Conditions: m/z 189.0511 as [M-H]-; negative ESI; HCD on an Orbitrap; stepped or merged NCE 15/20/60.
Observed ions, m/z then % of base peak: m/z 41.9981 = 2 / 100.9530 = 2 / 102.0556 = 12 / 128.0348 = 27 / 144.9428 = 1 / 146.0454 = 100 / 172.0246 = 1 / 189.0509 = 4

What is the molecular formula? C6H10N2O5. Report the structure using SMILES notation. NC(=O)NC(CCC(=O)O)C(=O)O. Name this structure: Carglumic acid. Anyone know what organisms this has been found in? Homo sapiens, Caenorhabditis elegans.
